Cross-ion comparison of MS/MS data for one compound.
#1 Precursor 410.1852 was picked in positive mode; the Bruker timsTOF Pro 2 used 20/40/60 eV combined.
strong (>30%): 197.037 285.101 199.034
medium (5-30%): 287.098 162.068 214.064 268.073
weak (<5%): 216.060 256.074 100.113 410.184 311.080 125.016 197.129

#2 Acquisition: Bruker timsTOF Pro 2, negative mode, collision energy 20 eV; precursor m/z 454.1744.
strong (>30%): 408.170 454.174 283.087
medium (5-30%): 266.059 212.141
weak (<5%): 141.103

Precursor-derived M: 409.1779 from 410.1852 as [M+H]+, 409.1762 from 454.1744 as [M+HCOO]-.
{"formula": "C20H28ClN3O4", "fragments": "from the [M+H]+ precursor, 285.101 C13H18ClN2O3+; 268.073 C13H15ClNO3+; 256.074 C12H15ClNO3+; 214.064 C10H13ClNO2+; 197.037 C10H10ClO2+", "smiles": "C1CCCCC1NC(=O)NCCC(=O)NCCc1cc(Cl)c2c(c1)OCCO2", "name": "N-[2-(8-chloro-2,3-dihydro-1,4-benzodioxin-6-yl)ethyl]-3-[(cyclohexylcarbamoyl)amino]propanamide"}
